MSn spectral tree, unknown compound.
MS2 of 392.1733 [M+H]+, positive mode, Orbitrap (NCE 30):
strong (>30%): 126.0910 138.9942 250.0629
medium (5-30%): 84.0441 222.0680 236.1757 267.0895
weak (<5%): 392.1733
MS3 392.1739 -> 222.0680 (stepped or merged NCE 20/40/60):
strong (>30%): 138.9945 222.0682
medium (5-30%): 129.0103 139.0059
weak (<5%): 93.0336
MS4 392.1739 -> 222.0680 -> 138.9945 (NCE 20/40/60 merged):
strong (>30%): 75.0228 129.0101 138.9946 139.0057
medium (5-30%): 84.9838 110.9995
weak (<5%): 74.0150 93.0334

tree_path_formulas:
C20H27ClN3O3+ -(C8H14N2O2)-> C12H13ClNO+ -(C5H9N)-> C7H4ClO+
{"formula": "C20H26ClN3O3", "smiles": "CC(C)N1CC(NC(=O)C2CCCN(C(=O)c3ccc(Cl)cc3)C2)CC1=O"}
